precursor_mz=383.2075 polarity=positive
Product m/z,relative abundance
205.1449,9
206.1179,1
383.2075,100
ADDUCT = [M+H]+
NEUTRAL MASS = 382.2005
FORMULA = C21H26N4O3
SMILES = COc1ccc(CC(=O)N2CC3CN(c4nccc(C)n4)CC3C2)cc1OC
INSTRUMENT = Orbitrap ID-X
COLLISION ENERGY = 20% (normalized)
